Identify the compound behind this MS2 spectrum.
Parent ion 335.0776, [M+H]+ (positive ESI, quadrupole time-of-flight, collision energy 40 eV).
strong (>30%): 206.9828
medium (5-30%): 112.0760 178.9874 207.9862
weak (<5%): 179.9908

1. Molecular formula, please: C14H14ClF3N2O2
2. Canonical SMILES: CC1(CNC(=O)c2ccc(Cl)c(C(F)(F)F)c2)CCC(=O)N1
3. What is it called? 4-chloro-N-[(2-methyl-5-oxopyrrolidin-2-yl)methyl]-3-(trifluoromethyl)benzamide
